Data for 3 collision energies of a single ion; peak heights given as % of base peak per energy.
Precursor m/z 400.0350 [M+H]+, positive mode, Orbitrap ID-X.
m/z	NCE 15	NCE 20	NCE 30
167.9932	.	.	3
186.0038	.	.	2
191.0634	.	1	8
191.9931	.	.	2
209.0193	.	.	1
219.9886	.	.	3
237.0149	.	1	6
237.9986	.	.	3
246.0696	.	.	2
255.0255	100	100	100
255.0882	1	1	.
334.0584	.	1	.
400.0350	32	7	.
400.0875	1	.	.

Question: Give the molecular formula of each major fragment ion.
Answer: 255.0255 C10H11N2O2S2+
Question: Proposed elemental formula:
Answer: C16H15ClFN3O2S2
Question: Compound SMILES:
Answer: Cc1cc(-c2c(C)sc(C)c2S(=O)(=O)Nc2ccc(F)c(Cl)c2)n[nH]1
